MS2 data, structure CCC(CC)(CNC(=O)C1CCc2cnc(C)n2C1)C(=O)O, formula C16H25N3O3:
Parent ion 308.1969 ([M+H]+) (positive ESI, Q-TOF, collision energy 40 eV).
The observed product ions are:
Dominant [above 30% of base peak] | 135.0921,163.0869,192.1135,308.1972
Intermediate [5-30%] | 151.0870,181.0976,262.1918,264.1346
Collision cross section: 176.6
